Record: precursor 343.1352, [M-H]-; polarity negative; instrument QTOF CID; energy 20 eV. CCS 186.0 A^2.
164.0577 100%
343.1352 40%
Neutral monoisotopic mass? 344.1419. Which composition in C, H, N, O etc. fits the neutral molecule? C16H20N6OS. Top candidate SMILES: Cn1ncc2c(=O)[nH]c(NCC(c3cccs3)N3CCCC3)nc21.
